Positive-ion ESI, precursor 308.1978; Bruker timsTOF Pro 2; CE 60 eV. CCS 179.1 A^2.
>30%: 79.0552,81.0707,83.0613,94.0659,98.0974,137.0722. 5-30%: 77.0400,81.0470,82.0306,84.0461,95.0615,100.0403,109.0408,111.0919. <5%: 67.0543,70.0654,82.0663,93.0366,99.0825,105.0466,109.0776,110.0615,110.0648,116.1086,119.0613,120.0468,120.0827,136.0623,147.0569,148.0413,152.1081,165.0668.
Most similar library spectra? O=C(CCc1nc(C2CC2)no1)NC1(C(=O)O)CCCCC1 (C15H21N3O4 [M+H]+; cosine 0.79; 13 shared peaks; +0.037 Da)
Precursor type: [M+H]+
Which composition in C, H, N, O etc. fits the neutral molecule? C16H25N3O3
Which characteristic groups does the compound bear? amide, alcohol
What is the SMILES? O=C(CCc1nc(C2CCCC2)no1)NC1CCCCC1O
Which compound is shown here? 3-(3-cyclopentyl-1,2,4-oxadiazol-5-yl)-N-[(1S,2S)-2-hydroxycyclohexyl]propanamide
